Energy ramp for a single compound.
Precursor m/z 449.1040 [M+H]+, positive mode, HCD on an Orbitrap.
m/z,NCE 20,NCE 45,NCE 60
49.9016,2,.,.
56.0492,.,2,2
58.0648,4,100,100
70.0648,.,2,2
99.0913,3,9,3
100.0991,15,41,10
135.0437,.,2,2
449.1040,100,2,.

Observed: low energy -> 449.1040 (C20H22ClN4O4S+) base peak; high energy -> 58.0648 (C3H8N+) base peak.
1. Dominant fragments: 100.0991 C5H12N2+, 58.0648 C3H8N+
2. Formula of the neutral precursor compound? C20H21ClN4O4S
3. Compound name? 1-{4-CHLORO-3-[5-(4-METHOXYPHENYL)-1,3,4-OXADIAZOL-2-YL]BENZENESULFONYL}-4-METHYLPIPERAZINE
4. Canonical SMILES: COc1ccc(-c2nnc(-c3cc(S(=O)(=O)N4CCN(C)CC4)ccc3Cl)o2)cc1
